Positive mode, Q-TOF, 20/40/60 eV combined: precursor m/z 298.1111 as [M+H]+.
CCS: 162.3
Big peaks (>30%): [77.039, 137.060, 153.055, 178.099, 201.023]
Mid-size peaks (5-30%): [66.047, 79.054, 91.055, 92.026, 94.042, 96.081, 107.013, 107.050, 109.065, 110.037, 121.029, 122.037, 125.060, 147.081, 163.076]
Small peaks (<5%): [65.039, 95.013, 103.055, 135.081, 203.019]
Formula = C14H19NO4S
Smiles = C(=C)CN(CC=C)S(=O)(=O)c1ccc(OC)c(OC)c1
Name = 3,4-dimethoxy-N,N-bis(prop-2-en-1-yl)benzene-1-sulfonamide
